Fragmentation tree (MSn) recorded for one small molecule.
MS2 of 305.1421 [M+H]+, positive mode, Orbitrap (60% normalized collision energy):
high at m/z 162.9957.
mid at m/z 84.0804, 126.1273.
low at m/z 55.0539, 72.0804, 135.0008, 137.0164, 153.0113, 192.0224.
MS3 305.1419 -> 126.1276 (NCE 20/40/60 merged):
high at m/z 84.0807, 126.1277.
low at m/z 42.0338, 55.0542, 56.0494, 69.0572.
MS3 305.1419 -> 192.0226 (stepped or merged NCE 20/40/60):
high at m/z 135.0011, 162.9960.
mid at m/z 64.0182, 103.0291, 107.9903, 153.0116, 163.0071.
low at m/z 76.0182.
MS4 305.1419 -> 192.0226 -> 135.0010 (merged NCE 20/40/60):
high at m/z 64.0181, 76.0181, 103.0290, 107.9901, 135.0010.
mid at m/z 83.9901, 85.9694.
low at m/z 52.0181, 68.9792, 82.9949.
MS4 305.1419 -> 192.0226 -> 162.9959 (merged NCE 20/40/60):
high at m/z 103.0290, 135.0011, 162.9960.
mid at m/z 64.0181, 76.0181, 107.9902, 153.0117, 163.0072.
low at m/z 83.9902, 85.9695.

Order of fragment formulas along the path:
C15H21N4OS+ -(C7H5N3OS)-> C8H16N+
C15H21N4OS+ -(C7H15N)-> C8H6N3OS+ -(C2H3NO)-> C6H3N2S+
C15H21N4OS+ -(C7H15N)-> C8H6N3OS+ -(CH3N)-> C7H3N2OS+
Formula: C15H20N4OS
Smiles: O=C(NCCCCN1CCCC1)c1ccc2nsnc2c1
